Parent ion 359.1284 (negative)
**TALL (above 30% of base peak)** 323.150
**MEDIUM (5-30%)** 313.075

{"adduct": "[M+Cl]-", "formula": "C18H20N4O2", "fragments": "323.150 C18H19N4O2-", "groups": "amide, benzene ring, indole, pyrazole", "smiles": "O=C(Cn1ccc2ccccc21)Nc1cnn(C2CCOCC2)c1", "instrument": "Orbitrap ID-X", "collision_energy": "NCE 20"}
